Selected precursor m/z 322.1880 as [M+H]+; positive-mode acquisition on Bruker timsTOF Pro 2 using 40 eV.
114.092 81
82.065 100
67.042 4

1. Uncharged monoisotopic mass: 321.1801
2. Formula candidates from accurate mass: C15H23N5O3 (+2.0 ppm), C9H24N9O2P (+5.2 ppm), C12H27N5O3S (-8.5 ppm); 16 CHNOPSFCl formulas within 10 ppm
3. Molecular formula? C15H23N5O3
4. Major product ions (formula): 114.092 C6H12NO+, 82.065 C5H8N+, 67.042 C4H5N+
5. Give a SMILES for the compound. COC1CC(C(=O)N2CCN(c3cnn(C)c3)C(=O)C2)N(C)C1
6. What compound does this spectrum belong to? 4-[(2S,4S)-4-methoxy-1-methylpyrrolidine-2-carbonyl]-1-(1-methyl-1H-pyrazol-4-yl)piperazin-2-one
